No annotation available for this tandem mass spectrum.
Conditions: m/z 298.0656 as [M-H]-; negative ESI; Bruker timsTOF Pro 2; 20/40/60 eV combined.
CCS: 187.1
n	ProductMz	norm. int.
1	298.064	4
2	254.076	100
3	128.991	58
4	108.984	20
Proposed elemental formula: C14H15ClFNO3
Candidate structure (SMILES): CC(C(=O)O)C1CCCN1C(=O)c1ccc(Cl)c(F)c1
